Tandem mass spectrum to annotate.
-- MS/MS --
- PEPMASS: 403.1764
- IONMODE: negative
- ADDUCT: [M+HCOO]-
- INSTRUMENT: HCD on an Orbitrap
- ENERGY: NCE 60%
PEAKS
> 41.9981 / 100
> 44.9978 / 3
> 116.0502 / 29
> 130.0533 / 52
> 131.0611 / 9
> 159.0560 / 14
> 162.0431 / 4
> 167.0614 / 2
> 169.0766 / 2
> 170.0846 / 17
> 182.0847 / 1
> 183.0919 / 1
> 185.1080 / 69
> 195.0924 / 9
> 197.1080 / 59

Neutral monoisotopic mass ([M+HCOO]-): 403.1764 - 44.9982 = 358.1782 Da
Elemental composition C22H22N4O (-3.3 ppm, RDBE 14), picked from 28 formulas within 5 ppm.
Assigned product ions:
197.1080 C13H13N2-, loss of C10H10N2O3
185.1080 C12H13N2-, loss of C11H10N2O3
130.0533 C8H6N2-, loss of C15H17N2O3
116.0502 C8H6N-, loss of C15H17N3O3
41.9981 CNO-, loss of C22H23N3O2; cyanate
The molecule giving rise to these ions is C(c1nc2ccccc2[nH]1)C1CCN(C(=O)c2ccc(C#N)cc2C)CC1 (C22H22N4O).
Positional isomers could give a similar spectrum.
